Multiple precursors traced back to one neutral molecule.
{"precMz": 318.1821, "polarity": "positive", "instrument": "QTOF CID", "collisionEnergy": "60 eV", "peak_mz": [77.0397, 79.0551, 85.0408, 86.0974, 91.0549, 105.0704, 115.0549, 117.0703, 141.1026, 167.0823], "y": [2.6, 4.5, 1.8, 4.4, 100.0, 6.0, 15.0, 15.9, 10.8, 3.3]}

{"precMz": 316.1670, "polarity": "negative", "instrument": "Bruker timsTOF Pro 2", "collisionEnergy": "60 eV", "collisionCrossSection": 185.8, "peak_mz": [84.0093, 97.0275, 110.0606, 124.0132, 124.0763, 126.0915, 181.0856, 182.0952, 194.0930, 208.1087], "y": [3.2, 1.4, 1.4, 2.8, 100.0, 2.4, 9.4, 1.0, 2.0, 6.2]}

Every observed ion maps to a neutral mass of 317.1748 from 318.1821 as [M+H]+; 317.1743 from 316.1670 as [M-H]-.
Formula: C17H23N3O3
Fragments: from the [M-H]- precursor, 208.1087 C10H14N3O2-, 124.0763 C7H10NO-, 84.0093 C3H2NO2-
Smiles: CC(C)(C)c1cc(NC(=O)NC(CO)Cc2ccccc2)no1
Name: 3-(5-tert-butyl-1,2-oxazol-3-yl)-1-(1-hydroxy-3-phenylpropan-2-yl)urea
